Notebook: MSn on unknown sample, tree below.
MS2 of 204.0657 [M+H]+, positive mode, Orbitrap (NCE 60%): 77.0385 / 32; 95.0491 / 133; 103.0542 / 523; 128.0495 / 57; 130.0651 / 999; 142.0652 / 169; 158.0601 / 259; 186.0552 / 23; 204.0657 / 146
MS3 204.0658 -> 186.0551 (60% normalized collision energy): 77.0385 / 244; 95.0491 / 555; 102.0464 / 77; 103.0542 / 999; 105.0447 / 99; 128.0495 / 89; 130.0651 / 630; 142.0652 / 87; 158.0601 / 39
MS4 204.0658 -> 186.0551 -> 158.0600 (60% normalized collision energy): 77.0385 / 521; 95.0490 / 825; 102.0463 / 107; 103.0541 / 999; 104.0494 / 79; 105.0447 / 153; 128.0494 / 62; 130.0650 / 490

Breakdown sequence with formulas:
C11H10NO3+ -(H2O)-> C11H8NO2+ -(CO)-> C10H8NO+
FORMULA	C11H9NO3
SMILES	c1(C(=O)O)c[nH]c2c(C)cccc2c1=O
